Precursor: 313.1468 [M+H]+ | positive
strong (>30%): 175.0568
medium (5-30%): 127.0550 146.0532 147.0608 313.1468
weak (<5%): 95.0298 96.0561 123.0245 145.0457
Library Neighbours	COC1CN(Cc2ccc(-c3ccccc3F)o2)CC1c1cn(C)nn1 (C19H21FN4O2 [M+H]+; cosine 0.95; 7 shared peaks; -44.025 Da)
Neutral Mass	312.1386
Formula	C17H17FN4O
Smiles	Fc1ccc(-c2ccc(CNC3CCc4ncnn4C3)o2)cc1
Instrument	Bruker timsTOF Pro 2
Collision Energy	stepped 20/40/60 eV
Ccs	171.4
